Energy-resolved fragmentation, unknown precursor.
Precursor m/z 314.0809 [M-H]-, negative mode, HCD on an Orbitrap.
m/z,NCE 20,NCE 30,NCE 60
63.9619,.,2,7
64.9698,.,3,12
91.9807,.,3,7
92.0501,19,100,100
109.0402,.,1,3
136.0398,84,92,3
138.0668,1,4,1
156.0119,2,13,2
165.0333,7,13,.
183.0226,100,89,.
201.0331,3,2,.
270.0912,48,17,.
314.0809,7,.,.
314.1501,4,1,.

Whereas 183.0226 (C7H7N2O2S-) is the most intense fragment under gentle conditions, 92.0501 (C6H6N-) prevails under harsh ones.
{"fragments": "270.0912 C11H16N3O3S-; 183.0226 C7H7N2O2S-; 165.0333 C4H9N2O3S-; 136.0398 C7H6NO2-; 92.0501 C6H6N-; 64.9698 HO2S-", "formula": "C12H17N3O5S", "smiles": "O=C(O)c1cccc(CCNS(=O)(=O)N2CCOCC2)n1"}
